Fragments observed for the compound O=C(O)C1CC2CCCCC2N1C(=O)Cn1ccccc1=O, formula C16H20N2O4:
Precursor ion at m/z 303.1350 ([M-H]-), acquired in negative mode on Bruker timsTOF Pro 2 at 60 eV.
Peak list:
30-100%: 168.103, 94.031
5-30%: 108.046, 175.050, 107.038, 78.035
0-5%: 80.027, 81.033
Ion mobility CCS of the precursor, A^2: 174.7
